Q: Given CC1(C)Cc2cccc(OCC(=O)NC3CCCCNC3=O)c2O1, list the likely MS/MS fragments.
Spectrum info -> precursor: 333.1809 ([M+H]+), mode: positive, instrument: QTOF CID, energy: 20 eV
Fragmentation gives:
S (> 30 %)	129.103 315.172 333.182
M (5–30 %)	84.081 141.103 177.092
W (≤ 5 %)	135.045 169.098
Collision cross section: 179.2
